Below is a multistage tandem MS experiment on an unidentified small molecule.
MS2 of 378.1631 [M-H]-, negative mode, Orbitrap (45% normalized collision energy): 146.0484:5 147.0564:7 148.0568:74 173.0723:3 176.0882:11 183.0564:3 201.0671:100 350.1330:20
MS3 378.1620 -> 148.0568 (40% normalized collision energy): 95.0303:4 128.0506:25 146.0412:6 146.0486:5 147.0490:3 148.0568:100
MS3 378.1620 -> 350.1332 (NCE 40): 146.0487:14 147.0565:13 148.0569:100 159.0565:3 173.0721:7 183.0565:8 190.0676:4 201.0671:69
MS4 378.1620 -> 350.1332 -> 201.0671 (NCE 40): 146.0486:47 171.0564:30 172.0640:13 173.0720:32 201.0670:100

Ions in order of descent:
C22H21FN3O2- -(C13H14N2O2)-> C9H7FN-
C22H21FN3O2- -(C2H4)-> C20H17FN3O2- -(C9H8FN)-> C11H9N2O2-
Elemental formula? C22H22FN3O2. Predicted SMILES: O=C(CCCc1ccc2[nH]c(=O)[nH]c2c1)N1CC2(CCC2)c2c(F)cccc21.
